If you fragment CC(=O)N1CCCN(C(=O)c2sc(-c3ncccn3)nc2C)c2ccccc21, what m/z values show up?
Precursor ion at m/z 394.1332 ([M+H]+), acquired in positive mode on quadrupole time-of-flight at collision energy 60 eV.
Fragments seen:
70.9962 , 14
106.0409 , 6
119.0614 , 12 C7H7N2+
134.0480 , 2
136.0097 , 16 C6H4N2S+
147.0562 , 8 C8H7N2O+
147.0924 , 3 C9H11N2+
176.0284 , 100 C8H6N3S+
204.0231 , 59 C9H6N3OS+
